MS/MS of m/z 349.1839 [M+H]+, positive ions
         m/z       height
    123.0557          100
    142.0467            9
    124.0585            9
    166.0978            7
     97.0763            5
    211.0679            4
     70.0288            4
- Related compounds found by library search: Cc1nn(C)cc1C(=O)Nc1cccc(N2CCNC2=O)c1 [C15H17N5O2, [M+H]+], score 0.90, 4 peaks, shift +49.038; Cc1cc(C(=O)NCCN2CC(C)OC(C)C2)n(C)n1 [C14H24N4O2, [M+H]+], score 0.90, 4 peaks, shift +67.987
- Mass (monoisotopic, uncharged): 348.1762
- Formulas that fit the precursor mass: C18H22F2N4O (+1.3 ppm), C12H24F4N4O3 (-5.3 ppm), C15H28F4O2S (+5.8 ppm), C11H25N8O3P (-6.0 ppm); 46 CHNOPSFCl formulas within 10 ppm
- Which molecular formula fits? C18H22F2N4O
- Major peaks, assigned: 211.0679 C10H9F2N2O+, 166.0978 C8H12N3O+, 142.0467 C7H6F2N+, 123.0557 C6H7N2O+, 97.0763 C5H9N2+
- Annotation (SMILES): Cc1cc(C(=O)N2CCN(c3ccc(F)cc3F)CCC2C)n(C)n1
- Which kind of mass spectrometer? Bruker timsTOF Pro 2
- Collision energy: 60 eV
- CCS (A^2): 179.1
